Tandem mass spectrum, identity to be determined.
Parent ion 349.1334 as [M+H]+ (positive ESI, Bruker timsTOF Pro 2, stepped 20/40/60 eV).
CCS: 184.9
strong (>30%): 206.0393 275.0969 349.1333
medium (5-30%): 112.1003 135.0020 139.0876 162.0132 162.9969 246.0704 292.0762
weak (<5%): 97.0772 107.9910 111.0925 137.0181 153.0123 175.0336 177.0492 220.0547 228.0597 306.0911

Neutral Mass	348.1256
Precursor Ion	C16H21N4O3S+
Formula	C16H20N4O3S
Rdbe	9
Groups	ester; amide; methoxy; tertiary amine; pyridine; piperazine; thiazole
Smiles	COC(=O)CCN1CCN(C(=O)c2nc3cccnc3s2)CC1C
Name	methyl 3-(2-methyl-4-{[1,3]thiazolo[5,4-b]pyridine-2-carbonyl}piperazin-1-yl)propanoate
